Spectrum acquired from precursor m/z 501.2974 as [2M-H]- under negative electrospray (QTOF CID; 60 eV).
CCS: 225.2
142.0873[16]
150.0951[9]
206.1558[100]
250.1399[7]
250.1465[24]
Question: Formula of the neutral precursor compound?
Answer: C14H21NO3
Question: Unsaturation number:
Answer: 5
Question: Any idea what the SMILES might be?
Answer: CC1CCC(C(=O)O)CN1C(=O)C1CC=CCC1
Question: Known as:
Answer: 1-(cyclohex-3-ene-1-carbonyl)-6-methylpiperidine-3-carboxylic acid
